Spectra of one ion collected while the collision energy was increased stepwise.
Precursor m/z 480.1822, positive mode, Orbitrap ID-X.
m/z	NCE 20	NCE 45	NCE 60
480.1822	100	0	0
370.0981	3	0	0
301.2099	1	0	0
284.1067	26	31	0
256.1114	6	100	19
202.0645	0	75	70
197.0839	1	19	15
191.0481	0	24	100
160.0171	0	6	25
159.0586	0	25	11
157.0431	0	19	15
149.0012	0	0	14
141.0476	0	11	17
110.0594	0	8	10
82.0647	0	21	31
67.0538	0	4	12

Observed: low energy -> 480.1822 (C22H31ClN5O3S+) base peak; high energy -> 191.0481 (C6H11N2O3S+) base peak.
{"adduct": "[M+H]+", "fragments": "256.1114 C11H18N3O2S+, 202.0645 C7H12N3O2S+, 197.0839 C10H14ClN2+, 191.0481 C6H11N2O3S+, 160.0171 C4H6N3O2S+, 159.0586 C6H11N2OS+, 157.0431 C6H9N2OS+, 82.0647 C5H8N+", "formula": "C22H30ClN5O3S", "name": "1-(3-CHLOROPHENYL)-4-(1-{[1-(PROPAN-2-YL)-1H-IMIDAZOL-4-YL]SULFONYL}PIPERIDINE-4-CARBONYL)PIPERAZINE", "smiles": "C1CN(C(=O)C2CCN(S(=O)(=O)c3cn(C(C)C)cn3)CC2)CCN1c1cccc(Cl)c1"}
